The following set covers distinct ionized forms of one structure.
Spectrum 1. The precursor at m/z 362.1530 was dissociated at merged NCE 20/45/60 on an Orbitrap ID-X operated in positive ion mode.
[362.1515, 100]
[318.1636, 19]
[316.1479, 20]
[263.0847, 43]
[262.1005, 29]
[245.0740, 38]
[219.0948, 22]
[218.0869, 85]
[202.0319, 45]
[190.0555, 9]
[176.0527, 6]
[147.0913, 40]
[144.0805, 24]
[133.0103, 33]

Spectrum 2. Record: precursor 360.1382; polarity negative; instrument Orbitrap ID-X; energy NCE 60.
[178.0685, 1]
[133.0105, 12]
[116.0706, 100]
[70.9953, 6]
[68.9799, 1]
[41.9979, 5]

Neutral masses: 361.1457 from 362.1530 as [M+H]+; 361.1455 from 360.1382 as [M-H]-.
{"formula": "C18H23N3O3S", "fragments": "from the [M-H]- precursor, 41.9979 CNO-", "smiles": "CCCc1cc(-c2nc(CC(=O)NC(C(=O)O)C(C)C)cs2)ccn1"}
